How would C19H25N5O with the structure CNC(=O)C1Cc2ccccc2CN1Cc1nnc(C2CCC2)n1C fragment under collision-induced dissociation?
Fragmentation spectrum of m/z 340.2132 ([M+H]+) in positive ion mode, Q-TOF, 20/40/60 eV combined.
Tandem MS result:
115.0549 35 C9H7+
117.0619 46
122.0719 126 C6H8N3+
130.0658 254 C9H8N+
132.0813 999 C9H10N+
138.1030 21 C7H12N3+
144.0813 227 C10H10N+
150.1032 106 C8H12N3+
152.1183 27 C8H14N3+
203.1184 210 C12H15N2O+
281.1769 736 C17H21N4+
309.1712 24 C18H21N4O+
340.2142 132 C19H26N5O+
